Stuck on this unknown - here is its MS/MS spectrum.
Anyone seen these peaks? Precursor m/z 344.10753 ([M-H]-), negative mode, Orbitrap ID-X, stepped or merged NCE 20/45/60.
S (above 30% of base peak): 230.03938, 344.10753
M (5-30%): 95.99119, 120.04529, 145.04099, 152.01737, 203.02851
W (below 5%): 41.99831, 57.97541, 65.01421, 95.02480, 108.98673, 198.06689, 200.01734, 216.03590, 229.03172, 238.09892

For [M-H]- the neutral molecule weighs 344.10753 + 1.0073 = 345.1148.
Formula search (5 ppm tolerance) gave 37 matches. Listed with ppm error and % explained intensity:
C17H19N3O3S +0.3 ppm, 100%
C9H21ClFN7O2S -0.6 ppm, 79%
C13H23F3NO2PS +2.6 ppm, 82%
C11H20N7O2PS +3.3 ppm, 100%
C10H16FN9O2S +4.7 ppm, 100%
Candidate C17H19N3O3S preferred (+0.3 ppm, RDBE 10); candidates such as C11H20N7O2PS achieve the same coverage only with more heteroatom kinds.
Explaining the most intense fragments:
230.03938 C11H8N3OS-, loss of C6H10O2
198.06689 C11H8N3O-, loss of C6H10O2S
120.04529 C7H6NO-, loss of C10H12N2O2S
95.99119 C4H2NS-, loss of C13H16N2O3
41.99831 CNO-, loss of C16H18N2O2S; cyanate
The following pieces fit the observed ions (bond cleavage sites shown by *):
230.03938 *Sc1ccc(NC(=O)c2ccccc2)nn1
198.06689 *c1ccc(NC(=O)c2ccccc2)nn1
120.04529 *NC(=O)c1ccccc1
It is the C17H19N3O3S compound drawn as CCOC(=O)CCCSc1ccc(NC(=O)c2ccccc2)nn1.
